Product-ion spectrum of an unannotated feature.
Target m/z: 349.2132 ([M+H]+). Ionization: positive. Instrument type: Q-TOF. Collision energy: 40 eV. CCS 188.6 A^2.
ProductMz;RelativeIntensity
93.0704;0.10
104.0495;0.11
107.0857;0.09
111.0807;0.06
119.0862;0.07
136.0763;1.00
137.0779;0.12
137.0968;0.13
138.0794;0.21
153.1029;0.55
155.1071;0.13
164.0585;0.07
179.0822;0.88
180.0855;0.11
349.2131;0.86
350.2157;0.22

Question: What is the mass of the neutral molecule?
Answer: 348.2049
Question: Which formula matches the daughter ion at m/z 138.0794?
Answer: C7H10N2O+
Question: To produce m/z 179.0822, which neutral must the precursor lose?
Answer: C10H18O2
Question: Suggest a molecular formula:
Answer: C19H28N2O4
Question: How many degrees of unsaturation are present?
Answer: 7
Question: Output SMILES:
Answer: CCc1nc(OC)ccc1NC(=O)CC1CCC2(CCOCC2)CO1
Question: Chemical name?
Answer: 2-{2,9-dioxaspiro[5.5]undecan-3-yl}-N-(2-ethyl-6-methoxypyridin-3-yl)acetamide
